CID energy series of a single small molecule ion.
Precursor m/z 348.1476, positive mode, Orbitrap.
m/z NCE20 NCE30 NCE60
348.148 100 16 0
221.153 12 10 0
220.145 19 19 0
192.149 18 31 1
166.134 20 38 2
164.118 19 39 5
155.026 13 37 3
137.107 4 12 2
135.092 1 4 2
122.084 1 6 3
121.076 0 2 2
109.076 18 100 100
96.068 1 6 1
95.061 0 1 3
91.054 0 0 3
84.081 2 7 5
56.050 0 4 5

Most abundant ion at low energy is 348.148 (C18H23ClN3O2+); at high energy it is 109.076 (C6H9N2+).
1. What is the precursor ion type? [M+H]+
2. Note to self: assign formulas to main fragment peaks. 220.145 C12H18N3O+, 192.149 C11H18N3+, 166.134 C9H16N3+, 164.118 C9H14N3+, 155.026 C8H8ClO+, 137.107 C8H13N2+, 109.076 C6H9N2+
3. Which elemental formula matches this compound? C18H22ClN3O2
4. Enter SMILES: c1ccc(OC(C)C(=O)N2CCC(c3ccnn3C)CC2)c(Cl)c1
